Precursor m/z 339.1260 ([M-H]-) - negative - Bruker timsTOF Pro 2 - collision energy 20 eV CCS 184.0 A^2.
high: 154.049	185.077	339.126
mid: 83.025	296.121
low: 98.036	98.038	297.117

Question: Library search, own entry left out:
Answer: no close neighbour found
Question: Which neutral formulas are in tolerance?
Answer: C18H17FN4O2 (-0.8 ppm), C9H19F2N8O2P (-1.1 ppm), C16H22FN2O3P (-5.7 ppm); 58 CHNOPSFCl formulas within 10 ppm
Question: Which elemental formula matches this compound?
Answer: C18H17FN4O2
Question: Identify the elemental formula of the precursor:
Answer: C18H16FN4O2-
Question: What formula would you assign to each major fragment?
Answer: 185.077 C13H10F-; 154.049 C5H6N4O2-; 98.036 C3H4N3O-; 83.025 C3H3N2O-
Question: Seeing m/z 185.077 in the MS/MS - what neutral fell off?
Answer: C5H6N4O2
Question: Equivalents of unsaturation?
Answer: 12
Question: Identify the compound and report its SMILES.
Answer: c1(F)cccc(C(NC(=O)NCc2noc(C)n2)c2ccccc2)c1
